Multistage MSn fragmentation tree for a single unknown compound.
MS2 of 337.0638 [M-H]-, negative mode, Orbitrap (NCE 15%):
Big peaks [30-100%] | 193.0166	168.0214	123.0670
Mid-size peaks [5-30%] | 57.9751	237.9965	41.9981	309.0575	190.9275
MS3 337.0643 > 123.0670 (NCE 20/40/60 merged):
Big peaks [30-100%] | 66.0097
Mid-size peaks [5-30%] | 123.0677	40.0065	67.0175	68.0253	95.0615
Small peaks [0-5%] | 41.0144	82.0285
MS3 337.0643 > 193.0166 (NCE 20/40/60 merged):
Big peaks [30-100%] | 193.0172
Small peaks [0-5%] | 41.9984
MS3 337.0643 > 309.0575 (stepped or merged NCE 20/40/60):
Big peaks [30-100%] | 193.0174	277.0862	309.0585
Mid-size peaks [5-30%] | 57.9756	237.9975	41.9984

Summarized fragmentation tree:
C13H14ClN6OS- -(N2)-> C13H14ClN4OS-
FORMULA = C13H15ClN6OS
SMILES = CCCn1nnc(NC(=S)NC(=O)c2ccc(C)cc2Cl)n1
